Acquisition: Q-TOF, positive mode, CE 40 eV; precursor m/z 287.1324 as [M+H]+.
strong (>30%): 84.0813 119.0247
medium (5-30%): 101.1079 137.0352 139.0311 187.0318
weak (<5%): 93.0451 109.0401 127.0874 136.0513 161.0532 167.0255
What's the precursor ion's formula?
C12H17F2N4O2+
Dominant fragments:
187.0318 C7H5F2N2O2+; 101.1079 C5H13N2+; 84.0813 C5H10N+
Proposed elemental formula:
C12H16F2N4O2
What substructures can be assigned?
secondary amine, urea, pyridine, piperidine
Can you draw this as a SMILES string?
O=C(Nc1ccc(OC(F)F)nc1)NC1CCNCC1
Identify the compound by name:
3-[6-(difluoromethoxy)pyridin-3-yl]-1-(piperidin-4-yl)urea
